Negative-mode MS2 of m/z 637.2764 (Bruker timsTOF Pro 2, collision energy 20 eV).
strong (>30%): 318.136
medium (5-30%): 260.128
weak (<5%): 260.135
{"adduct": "[2M-H]-", "formula": "C17H21NO5", "groups": "carboxylic acid; amide; benzene ring", "smiles": "C=C1CCN(C(=O)c2ccc(OCC(=O)O)c(OCC)c2)CC1", "name": "2-[2-ethoxy-4-(4-methylidenepiperidine-1-carbonyl)phenoxy]acetic acid"}
